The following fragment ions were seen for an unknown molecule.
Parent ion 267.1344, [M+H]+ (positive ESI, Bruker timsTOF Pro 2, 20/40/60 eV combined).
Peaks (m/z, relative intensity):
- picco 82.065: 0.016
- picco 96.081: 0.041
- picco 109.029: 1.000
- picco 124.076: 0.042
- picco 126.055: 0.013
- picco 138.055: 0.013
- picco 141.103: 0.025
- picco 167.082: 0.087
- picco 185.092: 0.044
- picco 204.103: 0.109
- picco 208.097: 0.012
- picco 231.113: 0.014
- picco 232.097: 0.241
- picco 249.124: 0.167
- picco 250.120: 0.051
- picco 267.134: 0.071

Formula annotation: C13H18N2O4
Which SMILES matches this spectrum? Cc1ccc(C(=O)N2CCCC(O)(CC(N)=O)C2)o1
